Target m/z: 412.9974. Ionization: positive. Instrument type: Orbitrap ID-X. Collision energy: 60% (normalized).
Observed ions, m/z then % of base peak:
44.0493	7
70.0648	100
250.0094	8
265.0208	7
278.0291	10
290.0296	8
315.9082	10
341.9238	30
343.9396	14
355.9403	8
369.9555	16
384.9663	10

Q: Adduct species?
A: [M+H]+
Q: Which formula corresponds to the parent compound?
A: C15H18Br2N4
Q: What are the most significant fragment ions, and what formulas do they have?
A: 384.9663 C13H15Br2N4+; 369.9555 C13H14Br2N3+; 355.9403 C12H12Br2N3+; 343.9396 C11H12Br2N3+; 341.9238 C11H10Br2N3+; 315.9082 C9H8Br2N3+; 278.0291 C12H13BrN3+; 70.0648 C4H8N+
Q: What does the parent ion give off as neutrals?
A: C2H4 (ethylene) to 384.9663
Q: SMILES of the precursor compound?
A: Cc1c(Br)c(Br)c2c3c1nc(N1CCNCC1)n3CCC2
